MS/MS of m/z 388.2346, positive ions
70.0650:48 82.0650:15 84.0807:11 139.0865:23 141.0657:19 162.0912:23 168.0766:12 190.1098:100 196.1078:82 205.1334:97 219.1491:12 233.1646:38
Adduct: [M+H]+
Neutral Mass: 387.2270
Formula: C20H29N5O3
Class: Organoheterocyclic compounds > Diazinanes > Piperazines
Name: urapidil
Smiles: COc1ccccc1N1CCN(CCCNc2cc(=O)n(C)c(=O)n2C)CC1
Instrument: Orbitrap ID-X
Collision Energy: 45% (normalized)
